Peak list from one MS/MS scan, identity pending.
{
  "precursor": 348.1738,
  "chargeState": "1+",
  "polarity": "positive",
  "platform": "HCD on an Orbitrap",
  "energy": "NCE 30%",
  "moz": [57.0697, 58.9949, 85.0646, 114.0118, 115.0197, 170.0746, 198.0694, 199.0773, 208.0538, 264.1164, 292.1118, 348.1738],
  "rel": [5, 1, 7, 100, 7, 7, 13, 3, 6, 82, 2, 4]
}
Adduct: [M+H]+
Formula: C18H25N3O2S
Smiles: n1nc(COc2ccc(C(C)(C)C)cc2)sc1NC(=O)CCCC
